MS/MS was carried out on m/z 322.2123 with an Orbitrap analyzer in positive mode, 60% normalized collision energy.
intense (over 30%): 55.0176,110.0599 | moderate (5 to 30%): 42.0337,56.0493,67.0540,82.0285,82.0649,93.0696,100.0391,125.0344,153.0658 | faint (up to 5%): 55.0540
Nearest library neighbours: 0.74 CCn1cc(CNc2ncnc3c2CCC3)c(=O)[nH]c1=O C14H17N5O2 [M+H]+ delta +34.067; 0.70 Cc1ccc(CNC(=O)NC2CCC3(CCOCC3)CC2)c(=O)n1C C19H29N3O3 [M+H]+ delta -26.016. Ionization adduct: [M+H]+. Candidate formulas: C17H27N3O3 (-0.7 ppm), C12H28ClN7O (+2.0 ppm), C11H28N7O2P (+2.5 ppm), C14H28FN3O4 (-4.2 ppm); 8 CHNOPSFCl formulas within 5 ppm. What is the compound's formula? C17H27N3O3. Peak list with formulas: 153.0658 C7H9N2O2+; 110.0599 C6H8NO+; 55.0176 C3H3O+. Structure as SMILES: CCn1cc(CNC(=O)CCCC2CCCCC2)c(=O)[nH]c1=O. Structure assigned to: 4-cyclohexyl-N-[(1-ethyl-2,4-dioxo-1,2,3,4-tetrahydropyrimidin-5-yl)methyl]butanamide.
